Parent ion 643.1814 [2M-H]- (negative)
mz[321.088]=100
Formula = C18H14N2O4
Instrument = Bruker timsTOF Pro 2
Collision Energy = 20 eV
Ccs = 267.3
